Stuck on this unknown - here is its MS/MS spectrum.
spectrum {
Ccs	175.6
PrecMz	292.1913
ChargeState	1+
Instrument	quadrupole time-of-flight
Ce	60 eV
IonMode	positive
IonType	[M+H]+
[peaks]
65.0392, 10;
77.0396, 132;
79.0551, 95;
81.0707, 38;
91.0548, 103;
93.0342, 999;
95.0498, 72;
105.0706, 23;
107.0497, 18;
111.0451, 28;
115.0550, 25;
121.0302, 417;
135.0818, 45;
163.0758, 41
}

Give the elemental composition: C17H25NO3
Structure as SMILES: CCCOc1cccc(C(=O)NCC2(COC)CCC2)c1
